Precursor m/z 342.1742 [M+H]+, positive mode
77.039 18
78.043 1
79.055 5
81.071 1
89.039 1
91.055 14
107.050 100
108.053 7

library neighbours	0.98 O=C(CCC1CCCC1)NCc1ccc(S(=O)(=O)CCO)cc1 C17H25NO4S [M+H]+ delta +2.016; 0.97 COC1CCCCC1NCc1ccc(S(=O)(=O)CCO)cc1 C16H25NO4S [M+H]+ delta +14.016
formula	C17H27NO4S
fragments	107.050 C7H7O+; 91.055 C7H7+; 79.055 C6H7+; 77.039 C6H5+
diagnostic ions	91.055 = benzyl/tropylium, 77.039 = phenyl
smiles	CC(C)CC1COCC1NCc1ccc(S(=O)(=O)CCO)cc1
instrument	Bruker timsTOF Pro 2
collision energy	60 eV
ccs	190.3
